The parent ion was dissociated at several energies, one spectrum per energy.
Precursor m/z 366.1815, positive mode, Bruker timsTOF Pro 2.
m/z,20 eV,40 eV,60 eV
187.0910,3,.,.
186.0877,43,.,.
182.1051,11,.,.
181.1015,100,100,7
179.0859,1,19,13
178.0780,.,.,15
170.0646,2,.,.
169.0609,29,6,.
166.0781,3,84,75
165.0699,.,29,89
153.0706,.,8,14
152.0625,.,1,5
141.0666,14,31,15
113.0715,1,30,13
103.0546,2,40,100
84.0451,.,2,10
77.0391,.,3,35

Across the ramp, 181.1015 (C14H13+) is the base peak at the low end and 103.0546 (C8H7+) at the high end.
Adduct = [M+H]+
Fragments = 186.0877 C7H12N3O3+, 181.1015 C14H13+, 179.0859 C14H11+, 178.0780 C14H10+, 169.0609 C7H9N2O3+, 141.0666 C6H9N2O2+, 113.0715 C5H9N2O+, 103.0546 C8H7+
Formula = C21H23N3O3
Smiles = CC1(C)NC(=O)N(CC(=O)NC(Cc2ccccc2)c2ccccc2)C1=O
